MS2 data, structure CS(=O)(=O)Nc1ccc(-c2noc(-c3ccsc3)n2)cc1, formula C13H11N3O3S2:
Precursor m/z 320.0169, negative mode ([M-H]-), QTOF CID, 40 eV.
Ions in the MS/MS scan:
Peak: 78.987, Intensity: 18 CH3O2S-
Peak: 130.041, Intensity: 99 C7H4N3-
Peak: 131.048, Intensity: 50
Peak: 158.036, Intensity: 8 C8H4N3O-
Peak: 194.003, Intensity: 7 C7H4N3O2S-
Peak: 209.027, Intensity: 100
Peak: 214.020, Intensity: 2
Peak: 240.025, Intensity: 2 C12H6N3OS-
Peak: 241.031, Intensity: 2 C12H7N3OS-
Ion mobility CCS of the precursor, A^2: 179.0
